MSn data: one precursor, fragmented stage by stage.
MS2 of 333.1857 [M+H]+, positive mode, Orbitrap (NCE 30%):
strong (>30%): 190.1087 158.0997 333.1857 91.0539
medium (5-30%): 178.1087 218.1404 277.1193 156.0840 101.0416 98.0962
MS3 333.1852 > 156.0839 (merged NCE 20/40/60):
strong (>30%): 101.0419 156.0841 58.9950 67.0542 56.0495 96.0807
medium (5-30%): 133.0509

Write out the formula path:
C16H25N6S+ -(C8H11N5)-> C8H14NS+
Write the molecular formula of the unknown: C16H24N6S
Q: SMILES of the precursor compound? Cn1cnc2c(N3CCCN(C4CCSCC4)CC3)ncnc21
